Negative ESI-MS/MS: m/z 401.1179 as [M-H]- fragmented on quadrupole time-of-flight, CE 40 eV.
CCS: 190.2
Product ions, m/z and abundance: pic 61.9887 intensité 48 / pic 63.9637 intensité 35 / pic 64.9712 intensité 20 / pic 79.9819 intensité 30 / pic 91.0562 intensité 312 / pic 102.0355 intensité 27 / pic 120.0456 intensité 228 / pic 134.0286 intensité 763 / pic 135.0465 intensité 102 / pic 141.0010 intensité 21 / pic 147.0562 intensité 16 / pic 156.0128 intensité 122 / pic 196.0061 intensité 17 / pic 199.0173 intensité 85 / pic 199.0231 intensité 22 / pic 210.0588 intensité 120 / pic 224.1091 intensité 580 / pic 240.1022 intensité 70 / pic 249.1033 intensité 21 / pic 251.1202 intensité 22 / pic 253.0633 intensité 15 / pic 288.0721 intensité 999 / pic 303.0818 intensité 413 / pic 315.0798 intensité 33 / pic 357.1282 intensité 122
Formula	C20H22N2O5S
Fragments	357.1282 C19H21N2O3S-; 303.0818 C15H15N2O3S-; 288.0721 C15H14NO3S-; 224.1091 C15H14NO-; 156.0128 C6H6NO2S-; 134.0286 C4H8NO2S-; 120.0456 C7H6NO-; 91.0562 C7H7-
Neutral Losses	CO2 (carbon dioxide) to 357.1282
Groups	carboxylic acid; amide; sulfonamide; benzene ring; pyrrolidine
Name	4-(2-{[3-(pyrrolidine-1-sulfonyl)phenyl]formamido}ethyl)benzoic acid
Smiles	c1(S(=O)(=O)N2CCCC2)cccc(C(=O)NCCc2ccc(C(=O)O)cc2)c1
